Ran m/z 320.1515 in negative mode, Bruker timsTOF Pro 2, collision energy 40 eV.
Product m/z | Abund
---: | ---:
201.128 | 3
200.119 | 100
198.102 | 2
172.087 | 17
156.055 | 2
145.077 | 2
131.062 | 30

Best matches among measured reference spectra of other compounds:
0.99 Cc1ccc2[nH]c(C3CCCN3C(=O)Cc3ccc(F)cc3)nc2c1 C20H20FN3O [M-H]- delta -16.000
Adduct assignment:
[M-H]-
What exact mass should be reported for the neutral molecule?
321.1590
Assigned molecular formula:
C18H19N5O
Propose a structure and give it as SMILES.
Cc1ccc2[nH]c(C3CCCN3C(=O)Nc3ccncc3)nc2c1
Identify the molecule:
2-(5-methyl-1H-1,3-benzodiazol-2-yl)-N-(pyridin-4-yl)pyrrolidine-1-carboxamide
